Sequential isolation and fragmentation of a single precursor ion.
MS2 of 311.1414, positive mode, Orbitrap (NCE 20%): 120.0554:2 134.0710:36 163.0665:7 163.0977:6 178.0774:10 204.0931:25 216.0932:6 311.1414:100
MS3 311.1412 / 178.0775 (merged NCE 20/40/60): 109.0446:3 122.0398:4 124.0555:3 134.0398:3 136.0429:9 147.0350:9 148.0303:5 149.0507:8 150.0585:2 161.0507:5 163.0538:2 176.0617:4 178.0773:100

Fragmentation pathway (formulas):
C16H16FN6+, minus C7H7N3 gives C9H9FN3+
Adduct: [M+H]+
Formula: C16H15FN6
Smiles: CN(c1ncnc2ccc(F)cc12)C1CN(c2cnccn2)C1
